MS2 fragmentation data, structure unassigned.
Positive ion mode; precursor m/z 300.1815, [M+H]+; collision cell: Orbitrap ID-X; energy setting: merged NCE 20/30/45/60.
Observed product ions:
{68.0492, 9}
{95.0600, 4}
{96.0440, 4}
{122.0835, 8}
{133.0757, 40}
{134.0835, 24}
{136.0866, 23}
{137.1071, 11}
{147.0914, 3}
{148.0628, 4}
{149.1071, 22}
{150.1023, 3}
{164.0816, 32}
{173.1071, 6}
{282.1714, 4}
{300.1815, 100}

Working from [M+H]+: M = 300.1815 - 1.0073 = 299.1742 Da.
Candidates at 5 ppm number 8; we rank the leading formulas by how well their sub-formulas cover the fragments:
C16H21N5O -1.3 ppm, 100%
C8H23ClFN9 -2.3 ppm, 45%
C11H21F4N5 +3.1 ppm, 21%
No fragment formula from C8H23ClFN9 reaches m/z 96.0440, yet C16H21N5O explains it as C5H6NO+.
Of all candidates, C16H21N5O explains the product ions best (-1.3 ppm, RDBE 9).
Assign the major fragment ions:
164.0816 C8H10N3O+, loss of C8H12N2
149.1071 C9H13N2+, loss of C7H9N3O
136.0866 C7H10N3+, loss of C9H12N2O
134.0835 C8H10N2+, loss of C8H12N3O
133.0757 C8H9N2+, loss of C8H13N3O
All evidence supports C16H21N5O with the connectivity Cc1nc2n(n1)CC(C(=O)Nc1ccccc1N(C)C)CC2.
